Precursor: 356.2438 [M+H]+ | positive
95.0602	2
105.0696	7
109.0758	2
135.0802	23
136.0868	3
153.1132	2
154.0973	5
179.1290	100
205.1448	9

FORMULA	C20H29N5O
FRAGMENTS	205.1448 C11H17N4+, 179.1290 C9H15N4+, 136.0868 C7H10N3+, 135.0802 C9H11O+, 105.0696 C8H9+
SMILES	N1(c2nc(C)cc(N(C)C)n2)CCN(CCc2ccc(OC)cc2)CC1
INSTRUMENT	Orbitrap ID-X
COLLISION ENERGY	60% (normalized)
